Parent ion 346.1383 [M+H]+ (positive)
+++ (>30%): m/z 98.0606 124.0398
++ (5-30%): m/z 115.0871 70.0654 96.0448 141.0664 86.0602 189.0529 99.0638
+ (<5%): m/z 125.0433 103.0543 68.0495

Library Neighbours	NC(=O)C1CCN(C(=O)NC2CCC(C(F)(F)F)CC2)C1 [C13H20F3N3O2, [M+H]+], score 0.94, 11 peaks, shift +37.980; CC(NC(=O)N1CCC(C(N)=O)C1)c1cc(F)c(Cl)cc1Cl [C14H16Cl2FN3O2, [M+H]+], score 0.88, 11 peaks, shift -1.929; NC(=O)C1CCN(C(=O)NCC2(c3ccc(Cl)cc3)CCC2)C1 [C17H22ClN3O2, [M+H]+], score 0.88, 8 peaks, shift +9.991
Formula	C15H18F3N3O3
Fragments	124.0398 C6H6NO2+; 115.0871 C5H11N2O+; 98.0606 C5H8NO+; 96.0448 C5H6NO+; 70.0654 C4H8N+
Diagnostic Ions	70.0654 = pyrrolinium (proline/pyrrolidine immonium)
Rdbe	7
Groups	amide, urea, benzene ring, pyrrolidine, trifluoromethyl
Smiles	NC(=O)C1CCN(C(=O)NCCc2ccc(OC(F)(F)F)cc2)C1
Instrument	Bruker timsTOF Pro 2
Collision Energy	40 eV
Ccs	167.9
